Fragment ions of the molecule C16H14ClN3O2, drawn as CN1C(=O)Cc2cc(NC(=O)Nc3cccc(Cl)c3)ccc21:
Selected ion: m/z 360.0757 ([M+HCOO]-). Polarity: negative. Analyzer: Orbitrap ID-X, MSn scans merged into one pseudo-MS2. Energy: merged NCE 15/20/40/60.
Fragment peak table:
41.9984 352 CNO-
126.0114 322 C6H5ClN-
144.0330 49
146.0484 245
161.0718 134 C9H9N2O-
172.0278 241
187.0510 999 C10H7N2O2-
314.0695 245 C16H13ClN3O2-
